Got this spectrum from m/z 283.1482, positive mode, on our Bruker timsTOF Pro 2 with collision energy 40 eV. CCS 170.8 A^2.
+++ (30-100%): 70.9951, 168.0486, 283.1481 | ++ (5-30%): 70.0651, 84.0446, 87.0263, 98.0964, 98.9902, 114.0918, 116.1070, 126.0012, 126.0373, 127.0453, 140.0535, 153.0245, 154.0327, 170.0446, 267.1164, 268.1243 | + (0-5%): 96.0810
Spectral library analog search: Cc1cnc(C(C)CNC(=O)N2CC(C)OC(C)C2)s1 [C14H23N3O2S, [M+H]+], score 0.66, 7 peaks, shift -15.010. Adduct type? [M+H]+. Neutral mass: 282.1402. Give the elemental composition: C14H22N2O2S. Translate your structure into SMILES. C1C(C)OC(C)CN1C(=O)c1sc(C(C)C)nc1C. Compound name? 2,6-dimethyl-4-[4-methyl-2-(propan-2-yl)-1,3-thiazole-5-carbonyl]morpholine.
